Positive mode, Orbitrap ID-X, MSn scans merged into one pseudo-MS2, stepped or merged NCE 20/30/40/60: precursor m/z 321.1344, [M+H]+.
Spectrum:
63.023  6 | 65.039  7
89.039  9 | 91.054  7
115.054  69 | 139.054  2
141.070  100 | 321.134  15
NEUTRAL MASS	320.1273
FORMULA	C18H16N4O2
FRAGMENTS	141.070 C11H9+, 91.054 C7H7+
GROUPS	alcohol, benzene ring, pyrazole, pyrimidine
SMILES	c1(=O)c2cnn(CCO)c2ncn1Cc1cccc2ccccc12
